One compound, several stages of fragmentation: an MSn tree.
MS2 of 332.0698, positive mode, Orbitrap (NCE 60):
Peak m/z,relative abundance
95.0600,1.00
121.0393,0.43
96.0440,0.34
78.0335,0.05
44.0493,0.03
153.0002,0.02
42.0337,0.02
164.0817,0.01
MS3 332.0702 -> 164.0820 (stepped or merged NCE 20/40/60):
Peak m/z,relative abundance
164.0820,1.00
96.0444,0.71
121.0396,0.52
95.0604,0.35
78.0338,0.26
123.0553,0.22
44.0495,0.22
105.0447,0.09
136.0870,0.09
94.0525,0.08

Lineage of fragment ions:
C15H14N3O4S+ -(C7H4O3S)-> C8H10N3O+
1. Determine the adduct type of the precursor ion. [M+H]+
2. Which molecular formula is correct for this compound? C15H13N3O4S
3. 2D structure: CN1C(C(=O)Nc2ccccn2)=C(O)c2ccccc2S1(=O)=O
4. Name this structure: piroxicam
